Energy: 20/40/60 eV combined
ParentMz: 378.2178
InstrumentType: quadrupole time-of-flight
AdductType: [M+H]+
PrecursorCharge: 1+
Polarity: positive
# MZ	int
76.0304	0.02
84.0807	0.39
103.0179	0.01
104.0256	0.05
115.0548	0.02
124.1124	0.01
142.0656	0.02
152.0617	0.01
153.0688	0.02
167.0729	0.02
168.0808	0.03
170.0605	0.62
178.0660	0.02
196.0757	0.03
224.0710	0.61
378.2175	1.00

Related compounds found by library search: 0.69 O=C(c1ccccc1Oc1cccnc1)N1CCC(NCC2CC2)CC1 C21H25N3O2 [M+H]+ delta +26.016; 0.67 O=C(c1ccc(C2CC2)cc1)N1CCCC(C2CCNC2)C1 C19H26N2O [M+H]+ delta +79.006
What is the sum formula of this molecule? C23H27N3O2
Output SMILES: c1ccccc1NC(=O)c1cccc(C(=O)N2CCC(CN3CCCC3)C2)c1
